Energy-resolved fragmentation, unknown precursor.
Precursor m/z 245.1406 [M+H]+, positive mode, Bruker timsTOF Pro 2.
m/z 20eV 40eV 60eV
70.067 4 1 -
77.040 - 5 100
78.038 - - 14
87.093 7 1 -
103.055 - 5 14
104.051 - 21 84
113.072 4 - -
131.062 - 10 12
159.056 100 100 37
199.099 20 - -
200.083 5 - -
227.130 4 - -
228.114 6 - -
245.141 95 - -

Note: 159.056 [C9H7N2O+] is the top peak at low CE, replaced by 77.040 [C6H5+] once the energy is high.
- Which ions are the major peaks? 199.099 C11H11N4+, 159.056 C9H7N2O+, 131.062 C8H7N2+, 77.040 C6H5+
- Provide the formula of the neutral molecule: C13H16N4O
- Annotated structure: Cc1ccc2[nH]nc(C(=O)N3CCC(N)C3)c2c1
- Name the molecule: (3R)-1-(5-methyl-1H-indazole-3-carbonyl)pyrrolidin-3-amine
